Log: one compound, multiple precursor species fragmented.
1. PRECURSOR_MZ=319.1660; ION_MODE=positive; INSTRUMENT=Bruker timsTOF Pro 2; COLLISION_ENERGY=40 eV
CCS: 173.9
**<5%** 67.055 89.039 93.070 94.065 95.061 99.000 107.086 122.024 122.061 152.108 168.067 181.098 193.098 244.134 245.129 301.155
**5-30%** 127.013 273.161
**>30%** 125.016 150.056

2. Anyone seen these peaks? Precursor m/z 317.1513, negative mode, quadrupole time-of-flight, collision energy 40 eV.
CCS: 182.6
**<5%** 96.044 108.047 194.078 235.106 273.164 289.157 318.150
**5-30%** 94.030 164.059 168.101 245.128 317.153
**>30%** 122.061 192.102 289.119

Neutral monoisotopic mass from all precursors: 318.1587 from 319.1660 as [M+H]+, 318.1586 from 317.1513 as [M-H]-.
Q: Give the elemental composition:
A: C17H22N2O4
Q: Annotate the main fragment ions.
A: from the [M-H]- precursor, 289.119 C15H17N2O4-; 245.128 C14H17N2O2-; 164.059 C8H8N2O2-; 122.061 C7H8NO-; 94.030 C5H4NO-
Q: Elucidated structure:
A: O=C(O)C1CC2CCC1CN(C(=O)c1coc(C3CCC3)n1)C2
Q: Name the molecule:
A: 3-(2-cyclobutyl-1,3-oxazole-4-carbonyl)-3-azabicyclo[3.2.2]nonane-6-carboxylic acid
